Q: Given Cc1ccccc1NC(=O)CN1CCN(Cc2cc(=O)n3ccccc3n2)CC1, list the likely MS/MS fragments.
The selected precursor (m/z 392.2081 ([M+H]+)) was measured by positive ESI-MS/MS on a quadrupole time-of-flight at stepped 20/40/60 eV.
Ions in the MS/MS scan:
**+ (≤ 5 %)** 83.0603 [C4H7N2+]; 105.0450 [C6H5N2+]; 111.0920 [C6H11N2+]; 120.0810 [C8H10N+]; 145.0765 [C9H9N2+]; 172.0872 [C10H10N3+]; 200.0817 [C11H10N3O+]; 234.1599 [C13H20N3O+]
**++ (5–30 %)** 97.0762 [C5H9N2+]; 131.0610 [C8H7N2+]; 135.0918 [C8H11N2+]; 163.0868 [C9H11N2O+]; 183.0555 [C11H7N2O+]; 202.0984 [C11H12N3O+]; 214.0981 [C12H12N3O+]; 229.1458 [C13H17N4+]; 257.1395 [C14H17N4O+]
**+++ (> 30 %)** 98.0840 [C5H10N2+]; 159.0559 [C9H7N2O+]; 392.2091 [C22H26N5O2+]
